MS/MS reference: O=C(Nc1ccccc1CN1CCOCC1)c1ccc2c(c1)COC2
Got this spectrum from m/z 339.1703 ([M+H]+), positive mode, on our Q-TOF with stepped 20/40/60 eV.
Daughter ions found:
mz=77.039 int=44; mz=88.076 int=36; mz=91.055 int=315; mz=104.050 int=50; mz=119.050 int=425; mz=132.045 int=999; mz=147.045 int=435; mz=193.089 int=40; mz=194.097 int=140; mz=222.092 int=160; mz=252.103 int=623; mz=339.171 int=727
Collision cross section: 184.4
